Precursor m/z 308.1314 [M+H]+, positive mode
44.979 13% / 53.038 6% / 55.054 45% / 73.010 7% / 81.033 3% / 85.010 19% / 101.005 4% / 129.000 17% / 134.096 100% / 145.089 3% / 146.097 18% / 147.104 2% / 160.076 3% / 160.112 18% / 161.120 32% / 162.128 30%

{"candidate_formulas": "C16H21NO3S (-0.3 ppm), C10H20F3NO6 (-0.5 ppm), C6H17ClF3N9 (-2.1 ppm), C13H19F2NO5 (+3.2 ppm), C16H19ClFN3 (-3.4 ppm); 16 CHNOPSFCl formulas within 5 ppm", "formula": "C16H21NO3S", "fragments": "162.128 C11H16N+; 161.120 C11H15N+; 160.112 C11H14N+; 146.097 C10H12N+; 134.096 C9H12N+; 129.000 C5H5O2S+; 55.054 C4H7+; 44.979 CHS+", "smiles": "N1(C(=O)C2CCS(=O)(=O)C2)CCCc2c(C)cc(C)cc21", "instrument": "Orbitrap ID-X", "collision_energy": "NCE 60"}
